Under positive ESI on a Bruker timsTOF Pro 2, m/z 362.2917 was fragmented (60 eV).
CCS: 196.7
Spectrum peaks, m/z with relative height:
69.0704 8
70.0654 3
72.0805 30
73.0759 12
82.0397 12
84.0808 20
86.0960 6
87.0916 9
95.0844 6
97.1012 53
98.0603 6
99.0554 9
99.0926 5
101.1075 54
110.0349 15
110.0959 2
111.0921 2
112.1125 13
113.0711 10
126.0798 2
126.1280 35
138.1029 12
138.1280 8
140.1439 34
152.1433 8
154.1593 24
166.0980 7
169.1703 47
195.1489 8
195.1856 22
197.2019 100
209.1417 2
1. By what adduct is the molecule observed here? [M+H]+
2. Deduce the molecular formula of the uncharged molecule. C20H35N5O
3. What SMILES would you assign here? CC(C)Cn1cc(NC(=O)N2CCCN(CC3CCCCC3)CC2)cn1
4. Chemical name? 4-(cyclohexylmethyl)-N-[1-(2-methylpropyl)-1H-pyrazol-4-yl]-1,4-diazepane-1-carboxamide
